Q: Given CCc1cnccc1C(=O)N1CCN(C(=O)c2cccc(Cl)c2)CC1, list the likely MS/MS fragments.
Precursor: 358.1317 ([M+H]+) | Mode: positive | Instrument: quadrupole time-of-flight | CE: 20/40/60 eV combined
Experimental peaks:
strong (>30%): 358.133
medium (5-30%): 134.061 138.995 106.066 108.081 111.000 93.058
weak (<5%): 208.053
